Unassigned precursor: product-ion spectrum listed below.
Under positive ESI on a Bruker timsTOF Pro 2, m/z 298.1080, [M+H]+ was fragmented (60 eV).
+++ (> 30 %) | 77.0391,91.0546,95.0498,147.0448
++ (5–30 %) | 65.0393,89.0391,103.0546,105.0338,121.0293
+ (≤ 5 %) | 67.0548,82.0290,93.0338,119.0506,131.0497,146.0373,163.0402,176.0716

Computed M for [M+H]+: 298.1080 - 1.0073 = 297.1007
10 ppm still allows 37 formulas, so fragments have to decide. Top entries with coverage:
C10H15N7O2S -0.2 ppm, 100%
C14H16FNO5 -1.8 ppm, 100%
C17H15NO4 +2.1 ppm, 100%
Equal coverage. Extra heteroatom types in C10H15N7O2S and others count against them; C17H15NO4 stands (+2.1 ppm, RDBE 11).
Fragment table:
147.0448 C9H7O2+, loss of C8H9NO2
121.0293 C7H5O2+, loss of C10H11NO2
105.0338 C7H5O+, loss of C10H11NO3
95.0498 C6H7O+, loss of C11H9NO3
77.0391 C6H5+, loss of C11H11NO4; phenyl
Fragments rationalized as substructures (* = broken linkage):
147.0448 *c1cc(=O)c2ccccc2o1
95.0498 *Cc1ccc(C)o1
Conclusion: N-methyl-N-[(5-methylfuran-2-yl)methyl]-4-oxo-4H-chromene-2-carboxamide, C17H15NO4, Cc1ccc(CN(C)C(=O)c2cc(=O)c3ccccc3o2)o1.
